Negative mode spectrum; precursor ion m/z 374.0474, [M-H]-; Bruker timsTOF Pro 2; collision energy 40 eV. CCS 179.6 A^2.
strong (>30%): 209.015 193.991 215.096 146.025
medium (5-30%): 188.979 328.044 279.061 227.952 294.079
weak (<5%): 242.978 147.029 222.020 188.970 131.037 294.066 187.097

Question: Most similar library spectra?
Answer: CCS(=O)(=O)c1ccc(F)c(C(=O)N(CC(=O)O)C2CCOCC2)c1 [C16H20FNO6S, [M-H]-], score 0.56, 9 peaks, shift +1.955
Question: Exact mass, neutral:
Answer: 375.0543
Question: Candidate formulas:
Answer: C15H18ClNO6S (+0.9 ppm), C16H11ClF5N3 (-4.0 ppm), C9H18Cl2F3N3O5 (-7.7 ppm), C15H8F3N7S (+8.7 ppm); 162 CHNOPSFCl formulas within 10 ppm
Question: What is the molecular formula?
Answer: C15H18ClNO6S
Question: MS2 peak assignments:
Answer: 215.096 C13H13NO2-; 193.991 C8H4NO3S-; 188.979 C7H6ClO2S-
Question: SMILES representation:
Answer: CS(=O)(=O)c1ccc(Cl)c(C(=O)N(CC(=O)O)C2CCOCC2)c1
